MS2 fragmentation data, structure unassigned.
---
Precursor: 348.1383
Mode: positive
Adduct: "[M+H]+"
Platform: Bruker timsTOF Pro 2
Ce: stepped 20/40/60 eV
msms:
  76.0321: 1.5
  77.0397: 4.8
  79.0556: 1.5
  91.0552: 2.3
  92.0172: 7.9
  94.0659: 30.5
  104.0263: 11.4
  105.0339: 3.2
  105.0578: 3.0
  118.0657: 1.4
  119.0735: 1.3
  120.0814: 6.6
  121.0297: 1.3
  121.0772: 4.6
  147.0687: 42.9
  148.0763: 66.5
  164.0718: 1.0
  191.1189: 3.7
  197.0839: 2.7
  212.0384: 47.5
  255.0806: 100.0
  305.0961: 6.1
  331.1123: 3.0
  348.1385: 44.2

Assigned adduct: [M+H]+. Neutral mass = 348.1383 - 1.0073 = 347.1310 Da.
formula_candidates=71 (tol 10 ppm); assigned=C17H21N3O3S; error=+1.9 ppm; rdbe=9
Annotated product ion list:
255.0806 C11H15N2O3S+, loss of C6H7N
212.0384 C9H10NO3S+, loss of C8H12N2
148.0763 C9H10NO+, loss of C8H12N2O2S
147.0687 C9H9NO+, loss of C8H13N2O2S
120.0814 C8H10N+, loss of C9H12N2O3S
94.0659 C6H8N+, loss of C11H14N2O3S
92.0172 C2H6NOS+, loss of C15H16N2O2
Assigned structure CC1c2cccn2CCN1C(=O)c1ccc(S(=O)(=O)N(C)C)cc1; molecular formula C17H21N3O3S.
